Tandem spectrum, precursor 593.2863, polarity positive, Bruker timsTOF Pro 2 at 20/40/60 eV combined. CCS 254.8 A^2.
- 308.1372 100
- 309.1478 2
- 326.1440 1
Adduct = [2M+Na]+
Formula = C16H19N3O2
